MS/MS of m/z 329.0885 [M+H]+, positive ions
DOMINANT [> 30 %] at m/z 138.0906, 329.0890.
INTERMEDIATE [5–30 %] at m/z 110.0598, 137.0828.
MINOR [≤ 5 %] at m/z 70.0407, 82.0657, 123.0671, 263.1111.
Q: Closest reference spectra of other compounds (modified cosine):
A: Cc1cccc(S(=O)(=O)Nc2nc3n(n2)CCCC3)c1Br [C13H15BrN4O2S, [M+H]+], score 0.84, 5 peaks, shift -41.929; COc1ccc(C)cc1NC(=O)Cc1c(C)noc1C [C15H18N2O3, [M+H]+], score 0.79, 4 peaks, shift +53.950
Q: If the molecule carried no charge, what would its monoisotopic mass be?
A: 328.0806
Q: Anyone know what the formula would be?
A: C13H14F2N4O2S
Q: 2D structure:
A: Cc1cc(S(=O)(=O)Nc2nc3n(n2)CCCC3)c(F)cc1F
Q: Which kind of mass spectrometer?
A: Bruker timsTOF Pro 2
Q: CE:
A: 20/40/60 eV combined
Q: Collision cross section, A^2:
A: 171.9
